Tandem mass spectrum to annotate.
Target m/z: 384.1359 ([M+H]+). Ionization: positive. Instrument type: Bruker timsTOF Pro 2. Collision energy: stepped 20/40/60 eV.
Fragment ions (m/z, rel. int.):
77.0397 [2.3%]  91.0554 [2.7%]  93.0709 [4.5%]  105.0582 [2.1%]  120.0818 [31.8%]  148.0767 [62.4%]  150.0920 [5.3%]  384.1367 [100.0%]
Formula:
C18H20F3N3OS
What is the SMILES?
CCc1ccc(C(=O)N2CCCC(c3nc(C(F)(F)F)cs3)C2)c(C)n1
